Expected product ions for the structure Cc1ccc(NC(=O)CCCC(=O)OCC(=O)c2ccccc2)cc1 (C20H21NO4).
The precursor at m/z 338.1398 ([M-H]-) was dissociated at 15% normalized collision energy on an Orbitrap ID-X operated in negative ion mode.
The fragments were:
202.0862 100
135.0443 69
187.0753 59
276.1382 24
143.0857 10
320.1283 8
121.0285 7
69.0340 4
